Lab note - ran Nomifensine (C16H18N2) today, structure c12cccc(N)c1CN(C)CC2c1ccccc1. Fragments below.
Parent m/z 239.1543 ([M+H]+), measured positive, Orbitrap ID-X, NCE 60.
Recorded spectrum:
strong (>30%): 44.0493 [C2H6N+] 91.0539 [C7H7+] 118.0649 [C8H8N+]
medium (5-30%): 181.0887 [C13H11N+] 180.0809 [C13H10N+] 178.0779 [C14H10+] 179.0857 [C14H11+] 130.0649 [C9H8N+] 115.0540 [C9H7+] 117.0571 [C8H7N+] 106.0648 [C7H8N+] 193.0888 [C14H11N+]
